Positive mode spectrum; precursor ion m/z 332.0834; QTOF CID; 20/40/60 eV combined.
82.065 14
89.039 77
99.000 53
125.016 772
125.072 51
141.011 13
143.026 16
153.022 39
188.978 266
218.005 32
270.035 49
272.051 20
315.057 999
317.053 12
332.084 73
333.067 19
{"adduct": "[M+H]+", "candidate_formulas": "C12H15F5NO2P (+0.2 ppm), C13H18ClN3O3S (+1.2 ppm), C9H17ClF2N5O2P (-4.6 ppm), C8H16ClF2N7OS (-9.8 ppm); 76 CHNOPSFCl formulas within 10 ppm", "formula": "C13H18ClN3O3S", "fragments": "315.057 C13H16ClN2O3S+, 270.035 C12H13ClNO2S+, 218.005 C8H9ClNO2S+, 188.978 C7H6ClO2S+, 125.072 C6H9N2O+, 125.016 C7H6Cl+, 89.039 C7H5+", "diagnostic_ions": "125.016 = chlorobenzyl", "smiles": "Cc1cc(Cl)ccc1S(=O)(=O)NCC1CCN(C(N)=O)C1"}
